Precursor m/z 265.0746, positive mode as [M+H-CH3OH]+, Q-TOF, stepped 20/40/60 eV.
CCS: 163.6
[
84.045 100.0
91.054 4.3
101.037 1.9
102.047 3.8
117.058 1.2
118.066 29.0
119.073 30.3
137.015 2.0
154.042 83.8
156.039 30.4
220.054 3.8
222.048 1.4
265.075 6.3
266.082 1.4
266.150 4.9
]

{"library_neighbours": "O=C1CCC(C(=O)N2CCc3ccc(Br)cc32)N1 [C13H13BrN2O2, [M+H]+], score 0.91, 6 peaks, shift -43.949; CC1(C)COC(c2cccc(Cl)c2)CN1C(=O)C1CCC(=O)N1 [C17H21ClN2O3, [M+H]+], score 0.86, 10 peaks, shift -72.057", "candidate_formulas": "C14H17ClN2O3 (+2.6 ppm), C8H18ClN6O2P (+6.1 ppm), C13H14F2N4S (+9.5 ppm); 42 CHNOPSFCl formulas within 10 ppm", "formula": "C14H17ClN2O3", "smiles": "Clc1cccc(C(CNC(=O)C2CCC(=O)N2)OC)c1"}
